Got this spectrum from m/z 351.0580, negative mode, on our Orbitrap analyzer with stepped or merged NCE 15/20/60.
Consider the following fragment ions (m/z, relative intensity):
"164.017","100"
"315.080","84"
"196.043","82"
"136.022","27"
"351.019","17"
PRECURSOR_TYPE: [M+Cl]-. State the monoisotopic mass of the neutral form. 316.0882. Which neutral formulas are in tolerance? C11H19F2O6P (-0.4 ppm), C10H15F3N2O6 (+1.2 ppm), C16H16N2O3S (+1.4 ppm); 34 CHNOPSFCl formulas within 5 ppm. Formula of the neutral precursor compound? C16H16N2O3S. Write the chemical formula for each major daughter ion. 315.080 C16H15N2O3S-, 196.043 C9H10NO2S-, 164.017 C8H6NOS-, 136.022 C7H6NS-. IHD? 10. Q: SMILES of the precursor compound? COC(=O)c1c(NC(=O)Nc2ccccc2)sc2c1CCC2. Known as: methyl 2-[(phenylcarbamoyl)amino]-5,6-dihydro-4H-cyclopenta[b]thiophene-3-carboxylate.
